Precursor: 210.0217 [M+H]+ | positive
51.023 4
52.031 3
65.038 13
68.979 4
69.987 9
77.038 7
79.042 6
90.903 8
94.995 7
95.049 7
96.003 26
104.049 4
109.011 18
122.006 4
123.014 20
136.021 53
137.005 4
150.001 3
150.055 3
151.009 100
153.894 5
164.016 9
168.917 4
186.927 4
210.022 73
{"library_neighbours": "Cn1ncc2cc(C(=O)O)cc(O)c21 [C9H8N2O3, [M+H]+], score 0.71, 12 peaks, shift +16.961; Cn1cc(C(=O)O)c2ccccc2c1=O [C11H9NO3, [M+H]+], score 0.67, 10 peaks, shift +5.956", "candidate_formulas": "C7H9F2NS2 (-0.1 ppm), C9H7NO3S (-1.2 ppm), C7HF2N5O (-2.4 ppm), C6H5F2NO5 (+4.0 ppm)", "formula": "C9H7NO3S", "fragments": "164.016 C8H6NOS+, 151.009 C7H5NOS+, 136.021 C7H6NS+, 123.014 C6H5NS+, 77.038 C6H5+", "neutral_losses": "CH2O2 (formic acid (or H2O + CO)) to 164.016", "diagnostic_ions": "77.038 = phenyl", "groups": "carboxylic acid; benzene ring", "smiles": "c12ccccc1n(CC(=O)O)sc2=O", "instrument": "Orbitrap ID-X, MSn scans merged into one pseudo-MS2", "collision_energy": "merged NCE 20/40/45/60"}
